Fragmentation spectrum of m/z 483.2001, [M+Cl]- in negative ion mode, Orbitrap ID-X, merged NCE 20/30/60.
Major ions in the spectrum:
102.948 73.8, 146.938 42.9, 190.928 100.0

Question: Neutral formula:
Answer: C21H36O10
